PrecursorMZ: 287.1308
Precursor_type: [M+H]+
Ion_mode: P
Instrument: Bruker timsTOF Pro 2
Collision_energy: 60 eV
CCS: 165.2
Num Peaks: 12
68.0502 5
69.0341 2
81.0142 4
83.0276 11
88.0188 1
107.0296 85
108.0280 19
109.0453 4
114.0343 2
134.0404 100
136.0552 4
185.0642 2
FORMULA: C15H15FN4O
SMILES: c1(C2CCN(Cc3cc(F)ccc3C#N)C2)nc(C)no1
NAME: 4-fluoro-2-{[3-(3-methyl-1,2,4-oxadiazol-5-yl)pyrrolidin-1-yl]methyl}benzonitrile
